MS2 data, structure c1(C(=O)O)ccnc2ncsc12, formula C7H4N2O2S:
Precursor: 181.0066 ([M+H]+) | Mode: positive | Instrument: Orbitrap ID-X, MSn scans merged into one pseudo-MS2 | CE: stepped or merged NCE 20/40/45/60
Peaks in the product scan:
67.0415:3 78.0336:3 82.9948:10 110.0058:28 136.0089:3[C6H4N2S+] 137.0167:34[C6H5N2S+] 153.0116:10[C6H5N2OS+] 181.0068:100[C7H5N2O2S+]
